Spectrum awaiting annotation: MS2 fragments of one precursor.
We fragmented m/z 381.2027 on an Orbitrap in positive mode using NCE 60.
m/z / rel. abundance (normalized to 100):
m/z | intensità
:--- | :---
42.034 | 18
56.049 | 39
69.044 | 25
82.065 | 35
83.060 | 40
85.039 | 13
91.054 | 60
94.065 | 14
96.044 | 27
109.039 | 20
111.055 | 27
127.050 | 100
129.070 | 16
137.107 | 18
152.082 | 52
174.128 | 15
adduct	[M+H]+
formula	C20H24N6O2
smiles	Cc1nnc(Cn2nnc(C(=O)N3CCC(Cc4ccccc4)CC3)c2C)o1
name	4-benzyl-1-{5-methyl-1-[(5-methyl-1,3,4-oxadiazol-2-yl)methyl]-1H-1,2,3-triazole-4-carbonyl}piperidine
